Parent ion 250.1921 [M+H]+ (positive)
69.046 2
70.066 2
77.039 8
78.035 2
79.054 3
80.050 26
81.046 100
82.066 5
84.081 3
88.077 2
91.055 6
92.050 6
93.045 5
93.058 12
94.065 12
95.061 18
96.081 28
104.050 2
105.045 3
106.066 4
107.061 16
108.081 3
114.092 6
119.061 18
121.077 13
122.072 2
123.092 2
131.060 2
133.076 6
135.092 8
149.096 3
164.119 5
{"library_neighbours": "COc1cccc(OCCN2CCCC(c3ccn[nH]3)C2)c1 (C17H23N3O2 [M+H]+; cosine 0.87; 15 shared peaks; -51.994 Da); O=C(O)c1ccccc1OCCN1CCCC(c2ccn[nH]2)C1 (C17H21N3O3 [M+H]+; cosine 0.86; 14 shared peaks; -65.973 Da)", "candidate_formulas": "C11H24FN3O2 (-1.7 ppm), C14H23N3O (+2.9 ppm), C13H28ClNO (-4.5 ppm), C7H20FN9 (+9.0 ppm); 5 CHNOPSFCl formulas within 10 ppm", "formula": "C14H23N3O", "fragments": "121.077 C7H9N2+; 119.061 C7H7N2+; 107.061 C6H7N2+; 96.081 C6H10N+; 95.061 C5H7N2+; 93.058 C6H7N+; 81.046 C4H5N2+; 80.050 C5H6N+", "name": "1-[2-(cyclopropylmethoxy)ethyl]-3-(1H-pyrazol-5-yl)piperidine", "smiles": "c1cc(C2CCCN(CCOCC3CC3)C2)[nH]n1", "instrument": "Bruker timsTOF Pro 2", "collision_energy": "60 eV", "ccs": "159.9"}
